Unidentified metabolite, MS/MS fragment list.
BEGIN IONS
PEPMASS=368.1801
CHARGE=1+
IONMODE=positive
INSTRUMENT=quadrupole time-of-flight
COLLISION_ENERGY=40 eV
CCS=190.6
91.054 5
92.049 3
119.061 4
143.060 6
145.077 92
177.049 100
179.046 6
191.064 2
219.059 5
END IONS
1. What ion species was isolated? [M+H]+
2. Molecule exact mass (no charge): 367.1718
3. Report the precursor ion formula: C21H26N3OS+
4. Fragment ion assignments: 219.059 C11H11N2OS+, 177.049 C9H9N2S+, 145.077 C9H9N2+, 143.060 C9H7N2+, 119.061 C7H7N2+, 92.049 C6H6N+, 91.054 C7H7+
5. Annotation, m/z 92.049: C6H6N+
6. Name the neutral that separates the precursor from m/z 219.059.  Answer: C10H15N
7. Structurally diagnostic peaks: 91.054 = benzyl/tropylium
8. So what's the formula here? C21H25N3OS
9. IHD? 11
10. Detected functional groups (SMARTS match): amide; thioether; benzene ring; imidazole
11. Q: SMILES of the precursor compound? [nH]1c(C(C)SCC(=O)NC(C)CCc2ccccc2)nc2ccccc12
